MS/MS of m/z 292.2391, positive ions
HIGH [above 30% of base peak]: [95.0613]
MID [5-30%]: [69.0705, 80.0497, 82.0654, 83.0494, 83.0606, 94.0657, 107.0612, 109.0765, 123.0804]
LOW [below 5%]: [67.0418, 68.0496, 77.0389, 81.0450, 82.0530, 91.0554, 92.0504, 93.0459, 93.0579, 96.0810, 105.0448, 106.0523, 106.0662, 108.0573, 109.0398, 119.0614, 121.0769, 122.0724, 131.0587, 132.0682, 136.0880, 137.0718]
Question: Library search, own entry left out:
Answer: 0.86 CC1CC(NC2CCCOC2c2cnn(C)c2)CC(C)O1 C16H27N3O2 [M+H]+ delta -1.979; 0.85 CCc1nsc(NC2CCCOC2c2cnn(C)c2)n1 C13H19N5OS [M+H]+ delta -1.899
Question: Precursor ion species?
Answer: [M+H]+
Question: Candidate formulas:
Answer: C14H30FN3O2 (-1.3 ppm), C17H29N3O (+2.6 ppm), C14H33N3OS (-9.0 ppm); 6 CHNOPSFCl formulas within 10 ppm
Question: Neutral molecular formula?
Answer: C17H29N3O
Question: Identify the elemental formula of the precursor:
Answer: C17H30N3O+
Question: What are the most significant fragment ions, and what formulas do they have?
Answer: 109.0765 C6H9N2+, 95.0613 C5H7N2+, 83.0606 C4H7N2+, 82.0654 C5H8N+, 80.0497 C5H6N+
Question: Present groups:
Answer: secondary amine, pyrazole, prenyl
Question: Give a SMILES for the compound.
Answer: CC(C)=CCCC(C)NC1CCCOC1c1cnn(C)c1
Question: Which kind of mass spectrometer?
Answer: Bruker timsTOF Pro 2
Question: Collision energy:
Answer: 60 eV
Question: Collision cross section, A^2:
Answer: 169.7
